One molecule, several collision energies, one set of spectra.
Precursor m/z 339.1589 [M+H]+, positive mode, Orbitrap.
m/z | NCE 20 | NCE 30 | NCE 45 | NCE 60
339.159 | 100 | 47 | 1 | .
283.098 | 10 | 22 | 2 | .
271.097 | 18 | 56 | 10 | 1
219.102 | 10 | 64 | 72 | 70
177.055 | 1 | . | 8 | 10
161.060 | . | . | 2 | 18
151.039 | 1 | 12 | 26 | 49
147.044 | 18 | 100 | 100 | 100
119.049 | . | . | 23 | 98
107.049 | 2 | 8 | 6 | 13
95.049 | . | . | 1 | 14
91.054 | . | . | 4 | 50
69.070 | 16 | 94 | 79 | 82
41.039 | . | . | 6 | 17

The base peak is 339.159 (C21H23O4+) when the collision energy is low and 147.044 (C9H7O2+) when it is high.
Formula: C21H22O4
Class: Flavonoids / Flavans
Np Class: Shikimates and Phenylpropanoids > Flavonoids > Flavanones
Smiles: COc1cc2c(cc1CC=C(C)C)C(=O)CC(c1ccc(O)cc1)O2
Name: Bavachinin
